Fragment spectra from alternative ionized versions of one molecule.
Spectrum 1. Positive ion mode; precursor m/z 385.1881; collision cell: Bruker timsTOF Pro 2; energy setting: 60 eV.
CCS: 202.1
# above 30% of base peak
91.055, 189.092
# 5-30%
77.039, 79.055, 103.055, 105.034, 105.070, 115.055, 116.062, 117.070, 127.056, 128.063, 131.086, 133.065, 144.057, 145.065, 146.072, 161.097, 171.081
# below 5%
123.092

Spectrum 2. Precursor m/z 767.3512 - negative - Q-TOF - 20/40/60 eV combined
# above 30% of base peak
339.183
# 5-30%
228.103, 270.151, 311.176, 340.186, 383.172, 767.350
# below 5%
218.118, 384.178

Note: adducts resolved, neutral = 384.1808 from 385.1881 as [M+H]+; 384.1792 from 767.3512 as [2M-H]-.
1. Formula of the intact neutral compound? C20H24N4O4
2. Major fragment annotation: from the [2M-H]- precursor, 383.172 C20H23N4O4-, 339.183 C19H23N4O2-, 270.151 C17H20NO2-, 228.103 C14H14NO2-, 218.118 C13H16NO2-
3. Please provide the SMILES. O=C(O)c1cn(C2CCCN(C(=O)c3ccc(C4CCOCC4)cc3)C2)nn1
